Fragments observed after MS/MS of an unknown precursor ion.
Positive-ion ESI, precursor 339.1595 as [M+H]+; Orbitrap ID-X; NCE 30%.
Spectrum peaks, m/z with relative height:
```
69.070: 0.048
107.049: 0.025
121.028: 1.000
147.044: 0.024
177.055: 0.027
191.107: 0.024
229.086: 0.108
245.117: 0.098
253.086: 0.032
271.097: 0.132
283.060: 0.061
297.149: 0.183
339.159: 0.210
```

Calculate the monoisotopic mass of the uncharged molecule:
338.1518
Precursor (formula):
C21H23O4+
Can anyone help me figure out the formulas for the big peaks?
297.149 C19H21O3+; 271.097 C16H15O4+; 121.028 C7H5O2+
Give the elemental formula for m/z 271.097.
C16H15O4+
The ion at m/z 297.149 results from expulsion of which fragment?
C2H2O
Any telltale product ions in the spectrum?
147.044 = coumaroyl acylium
Which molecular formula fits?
C21H22O4
DBE:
11
Compound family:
Phenylpropanoids and polyketides > Linear 1,3-diarylpropanoids > Chalcones and dihydrochalcones
Which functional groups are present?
ketone, phenol, methoxy, benzene ring
Enter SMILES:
C=CC(C)(C)c1cc(C=CC(=O)c2ccc(OC)cc2)c(O)cc1O
